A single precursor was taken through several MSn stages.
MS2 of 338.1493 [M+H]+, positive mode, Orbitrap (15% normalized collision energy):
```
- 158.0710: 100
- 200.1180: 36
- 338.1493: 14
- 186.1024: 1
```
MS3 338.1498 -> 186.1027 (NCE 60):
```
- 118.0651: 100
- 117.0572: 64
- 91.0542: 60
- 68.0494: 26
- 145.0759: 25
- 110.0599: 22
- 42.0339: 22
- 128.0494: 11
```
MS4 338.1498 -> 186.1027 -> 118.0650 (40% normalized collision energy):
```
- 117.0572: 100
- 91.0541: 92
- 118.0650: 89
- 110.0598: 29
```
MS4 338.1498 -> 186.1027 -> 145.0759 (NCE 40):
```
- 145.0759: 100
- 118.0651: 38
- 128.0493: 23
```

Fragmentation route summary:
C19H20N3O3+ -(C8H8O3)-> C11H12N3+ -(C2H3N)-> C9H9N2+
Neutral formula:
C19H19N3O3
Compound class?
Carbonyl compounds
Propose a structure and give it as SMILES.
CC(C)n1nccc1-c1ncccc1COc1cccc(O)c1C=O
Annotated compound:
Voxelotor
